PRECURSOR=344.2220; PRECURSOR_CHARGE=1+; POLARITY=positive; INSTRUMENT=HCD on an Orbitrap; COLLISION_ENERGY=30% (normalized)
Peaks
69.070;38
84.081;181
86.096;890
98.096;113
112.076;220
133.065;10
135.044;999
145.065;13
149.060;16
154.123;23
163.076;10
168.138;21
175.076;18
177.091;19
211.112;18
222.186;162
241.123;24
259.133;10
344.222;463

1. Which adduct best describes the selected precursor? [M+H]+
2. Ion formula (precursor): C21H30NO3+
3. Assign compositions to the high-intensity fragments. 222.186 C14H24NO+; 135.044 C8H7O2+; 112.076 C6H10NO+; 98.096 C6H12N+; 86.096 C5H12N+; 84.081 C5H10N+; 69.070 C5H9+
4. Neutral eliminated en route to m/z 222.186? C7H6O2
5. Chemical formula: C21H29NO3
6. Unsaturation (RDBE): 8
7. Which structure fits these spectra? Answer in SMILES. O=C(CCCCCCC=Cc1ccc2c(c1)OCO2)N1CCCCC1
8. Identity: Piperoleine B
9. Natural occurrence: Piper nigrum, Piper retrofractum
